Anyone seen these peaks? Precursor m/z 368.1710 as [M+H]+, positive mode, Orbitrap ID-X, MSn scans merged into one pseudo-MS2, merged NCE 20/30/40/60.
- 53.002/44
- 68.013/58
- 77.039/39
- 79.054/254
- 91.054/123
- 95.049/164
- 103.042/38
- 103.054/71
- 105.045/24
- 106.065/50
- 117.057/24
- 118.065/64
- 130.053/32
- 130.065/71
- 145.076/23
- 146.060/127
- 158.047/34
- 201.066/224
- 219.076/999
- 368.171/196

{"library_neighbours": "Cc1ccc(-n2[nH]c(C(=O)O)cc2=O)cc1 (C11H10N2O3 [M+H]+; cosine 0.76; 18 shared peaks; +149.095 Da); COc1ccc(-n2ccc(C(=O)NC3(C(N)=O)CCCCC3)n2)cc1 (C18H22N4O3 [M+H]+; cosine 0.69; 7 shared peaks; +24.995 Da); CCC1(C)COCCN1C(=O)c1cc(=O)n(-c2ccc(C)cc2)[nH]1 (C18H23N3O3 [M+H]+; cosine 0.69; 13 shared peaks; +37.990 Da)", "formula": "C19H21N5O3", "fragments": "201.066 C11H9N2O2+, 158.047 C9H6N2O+, 95.049 C6H7O+, 91.054 C7H7+, 79.054 C6H7+, 77.039 C6H5+, 68.013 C3H2NO+, 53.002 C3HO+", "smiles": "Cc1ccc(-n2[nH]c(C(=O)N3CCC(c4nc(C)no4)CC3)cc2=O)cc1"}
